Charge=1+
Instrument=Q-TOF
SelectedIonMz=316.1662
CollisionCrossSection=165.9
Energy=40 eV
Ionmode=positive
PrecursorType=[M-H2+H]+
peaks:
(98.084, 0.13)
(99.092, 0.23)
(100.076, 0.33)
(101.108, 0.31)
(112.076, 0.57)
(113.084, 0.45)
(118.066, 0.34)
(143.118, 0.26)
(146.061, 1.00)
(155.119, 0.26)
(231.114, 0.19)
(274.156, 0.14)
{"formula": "C17H23N3O3", "smiles": "C(C)(NC(=O)C1CCOC1c1cnn(C)c1)c1cc(C)oc1C"}
